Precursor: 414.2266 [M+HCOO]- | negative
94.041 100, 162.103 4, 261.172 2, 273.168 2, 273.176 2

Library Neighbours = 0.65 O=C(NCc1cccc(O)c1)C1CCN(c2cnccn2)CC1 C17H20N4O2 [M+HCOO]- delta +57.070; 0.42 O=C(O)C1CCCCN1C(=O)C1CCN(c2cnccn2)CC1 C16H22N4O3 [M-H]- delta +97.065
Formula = C19H27N7O
Groups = amide, piperidine, pyrazole
Smiles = Cn1nccc1N1CCCC(NC(=O)C2CCN(c3cnccn3)CC2)C1
Instrument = Bruker timsTOF Pro 2
Collision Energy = 60 eV
Ccs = 208.6
